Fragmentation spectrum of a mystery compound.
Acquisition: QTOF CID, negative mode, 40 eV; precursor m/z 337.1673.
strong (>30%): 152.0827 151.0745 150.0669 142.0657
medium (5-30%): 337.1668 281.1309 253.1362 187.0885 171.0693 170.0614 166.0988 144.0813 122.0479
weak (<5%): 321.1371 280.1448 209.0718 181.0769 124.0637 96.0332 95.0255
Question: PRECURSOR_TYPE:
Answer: [M-H]-
Question: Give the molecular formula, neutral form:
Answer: C19H22N4O2
Question: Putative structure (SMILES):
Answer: Cc1noc(C2CCN(C(=O)Cc3c[nH]c4cccc(C)c34)CC2)n1
